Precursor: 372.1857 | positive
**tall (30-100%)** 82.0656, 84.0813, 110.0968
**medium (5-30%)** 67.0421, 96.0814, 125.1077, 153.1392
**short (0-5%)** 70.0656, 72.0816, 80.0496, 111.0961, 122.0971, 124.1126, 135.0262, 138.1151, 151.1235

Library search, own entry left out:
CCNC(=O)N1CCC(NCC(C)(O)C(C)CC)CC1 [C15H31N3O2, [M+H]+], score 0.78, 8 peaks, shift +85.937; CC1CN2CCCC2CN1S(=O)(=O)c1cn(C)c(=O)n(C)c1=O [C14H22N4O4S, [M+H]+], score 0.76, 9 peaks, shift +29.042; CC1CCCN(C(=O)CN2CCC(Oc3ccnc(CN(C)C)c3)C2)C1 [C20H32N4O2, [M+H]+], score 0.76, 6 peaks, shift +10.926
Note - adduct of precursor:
[M+H]+
Formula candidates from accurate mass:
C13H24F3N5O4 (+1.0 ppm), C19H25N5OS (+1.2 ppm), C11H29N7O3S2 (+2.9 ppm), C16H35ClNO2PS (-8.2 ppm), C12H26FN5O7 (-8.6 ppm); 55 CHNOPSFCl formulas within 10 ppm
Provide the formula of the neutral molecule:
C19H25N5OS
Which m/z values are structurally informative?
70.0656 = pyrrolinium (proline/pyrrolidine immonium)
Assigned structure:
Cc1ccc(NC(=O)c2nnc(CN3CCC(N4CCCC4)C3)s2)cc1
Instrument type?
Bruker timsTOF Pro 2
Collision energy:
60 eV
Collision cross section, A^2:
195.8
